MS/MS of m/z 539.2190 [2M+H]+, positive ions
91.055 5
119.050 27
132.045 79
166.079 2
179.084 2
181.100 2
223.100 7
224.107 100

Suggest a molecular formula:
C16H15NO3
Compound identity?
2-[3-(3-methylbenzamido)phenyl]acetic acid
Structural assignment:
Cc1cccc(C(=O)Nc2cccc(CC(=O)O)c2)c1
Instrument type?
Bruker timsTOF Pro 2
Which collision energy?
60 eV
Collision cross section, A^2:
219.4
